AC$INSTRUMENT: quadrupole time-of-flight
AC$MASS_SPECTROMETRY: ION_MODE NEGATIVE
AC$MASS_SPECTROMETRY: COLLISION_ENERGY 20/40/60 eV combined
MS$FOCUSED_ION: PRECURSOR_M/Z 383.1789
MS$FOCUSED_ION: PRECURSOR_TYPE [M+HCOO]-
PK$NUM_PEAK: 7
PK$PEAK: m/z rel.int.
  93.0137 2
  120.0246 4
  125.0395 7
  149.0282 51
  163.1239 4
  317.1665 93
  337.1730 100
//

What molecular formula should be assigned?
C18H24F2N2O2
Structural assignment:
CN1CCC(C2OCCC2C(=O)NCc2ccc(F)cc2F)CC1
